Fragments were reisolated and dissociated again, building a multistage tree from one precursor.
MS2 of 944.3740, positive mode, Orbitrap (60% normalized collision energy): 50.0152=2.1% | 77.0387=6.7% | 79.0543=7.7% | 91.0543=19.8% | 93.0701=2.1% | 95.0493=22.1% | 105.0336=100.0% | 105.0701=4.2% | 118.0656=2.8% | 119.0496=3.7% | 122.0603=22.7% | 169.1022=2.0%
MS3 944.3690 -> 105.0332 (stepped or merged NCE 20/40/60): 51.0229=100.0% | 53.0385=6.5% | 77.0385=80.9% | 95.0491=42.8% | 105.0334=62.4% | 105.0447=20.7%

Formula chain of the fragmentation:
C50H58NO17+ -(C43H53NO16)-> C7H5O+
{"adduct": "[M+H]+", "formula": "C50H57NO17", "smiles": "CC(=O)OC12COC1CC(OC1OCC(O)C(O)C1O)C1(C)C(=O)C(O)C3=C(C)C(OC(=O)C(O)C(NC(=O)c4ccccc4)c4ccccc4)CC(O)(C(OC(=O)c4ccccc4)C21)C3(C)C", "name": "10-Deacetyl-7-xylosyl Paclitaxel"}
